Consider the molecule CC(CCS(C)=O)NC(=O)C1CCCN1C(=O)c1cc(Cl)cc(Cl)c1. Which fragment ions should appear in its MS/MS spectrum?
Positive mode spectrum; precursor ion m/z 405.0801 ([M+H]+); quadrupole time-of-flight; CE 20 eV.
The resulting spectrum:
|| Peak m/z || Rel. Int. ||
|| 136.0794 || 4 ||
|| 172.9563 || 8 ||
|| 242.0141 || 100 ||
|| 270.0090 || 92 ||
|| 341.0824 || 81 ||
|| 405.0811 || 41 ||
